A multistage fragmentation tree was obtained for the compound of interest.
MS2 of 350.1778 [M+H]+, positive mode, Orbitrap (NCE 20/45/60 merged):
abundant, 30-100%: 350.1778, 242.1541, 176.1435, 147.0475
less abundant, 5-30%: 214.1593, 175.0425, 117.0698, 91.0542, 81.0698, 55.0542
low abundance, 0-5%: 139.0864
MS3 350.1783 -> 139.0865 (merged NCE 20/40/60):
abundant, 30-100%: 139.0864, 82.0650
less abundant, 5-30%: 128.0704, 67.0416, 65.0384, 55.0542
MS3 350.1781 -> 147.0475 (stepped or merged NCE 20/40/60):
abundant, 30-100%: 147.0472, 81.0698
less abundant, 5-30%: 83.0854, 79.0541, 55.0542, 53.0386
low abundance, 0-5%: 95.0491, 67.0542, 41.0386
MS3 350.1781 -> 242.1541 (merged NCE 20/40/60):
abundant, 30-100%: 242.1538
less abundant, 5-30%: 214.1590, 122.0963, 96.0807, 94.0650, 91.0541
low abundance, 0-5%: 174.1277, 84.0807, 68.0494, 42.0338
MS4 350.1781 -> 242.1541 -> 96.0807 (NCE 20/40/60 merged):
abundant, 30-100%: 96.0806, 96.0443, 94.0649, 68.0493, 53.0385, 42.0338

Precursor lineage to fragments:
C19H28NO3S+ -(C13H17NO)-> C6H11O2S+
C19H28NO3S+ -(C3H8O2S)-> C16H20NO+ -(C10H10O)-> C6H10N+
{"formula": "C19H27NO3S", "smiles": "O=C(CC1CCCS(=O)(=O)C1)N1CCC(Cc2ccccc2)CC1"}
